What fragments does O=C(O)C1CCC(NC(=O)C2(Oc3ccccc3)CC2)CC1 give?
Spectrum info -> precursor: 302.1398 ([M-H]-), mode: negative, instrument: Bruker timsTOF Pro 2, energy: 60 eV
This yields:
below 5%: m/z 116.049 [C8H6N-], 144.080 [C10H10N-], 170.097 [C12H12N-], 172.114 [C12H14N-]
5-30%: m/z 92.051 [C6H6N-], 118.065 [C8H8N-]
above 30% of base peak: m/z 93.035 [C6H5O-]
